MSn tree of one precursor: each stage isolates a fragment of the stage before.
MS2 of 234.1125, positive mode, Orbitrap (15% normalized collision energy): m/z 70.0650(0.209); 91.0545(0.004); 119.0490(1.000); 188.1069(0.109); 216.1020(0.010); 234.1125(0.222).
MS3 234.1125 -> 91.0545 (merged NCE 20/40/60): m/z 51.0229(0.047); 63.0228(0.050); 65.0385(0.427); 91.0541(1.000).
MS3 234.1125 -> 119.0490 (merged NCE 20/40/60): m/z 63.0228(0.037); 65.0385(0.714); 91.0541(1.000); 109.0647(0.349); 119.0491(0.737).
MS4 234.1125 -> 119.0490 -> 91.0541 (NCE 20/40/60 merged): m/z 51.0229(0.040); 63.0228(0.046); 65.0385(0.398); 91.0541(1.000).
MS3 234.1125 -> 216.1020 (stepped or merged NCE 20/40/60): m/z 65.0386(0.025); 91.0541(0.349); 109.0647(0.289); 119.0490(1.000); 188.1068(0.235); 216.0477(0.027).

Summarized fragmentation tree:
C13H16NO3+ -(C6H9NO3)-> C7H7+
C13H16NO3+ -(C5H9NO2)-> C8H7O+ -(CO)-> C7H7+
C13H16NO3+ -(H2O)-> C13H14NO2+
ADDUCT	[M+H]+
FORMULA	C13H15NO3
SMILES	Cc1cccc(C(=O)N2CCCC2C(=O)O)c1
